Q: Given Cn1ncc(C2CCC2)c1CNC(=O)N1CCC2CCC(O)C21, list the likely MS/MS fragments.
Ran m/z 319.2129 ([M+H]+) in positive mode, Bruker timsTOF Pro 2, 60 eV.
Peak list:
TALL [above 30% of base peak]: 121.0766 [C7H9N2+], 164.0833 [C8H10N3O+], 109.0763 [C6H9N2+], 105.0450 [C6H5N2+]. MEDIUM [5-30%]: 94.0666 [C6H8N+], 77.0392 [C6H5+], 126.0919 [C7H12NO+], 95.0608 [C5H7N2+], 81.0704 [C6H9+], 107.0601 [C6H7N2+], 91.0541 [C7H7+].
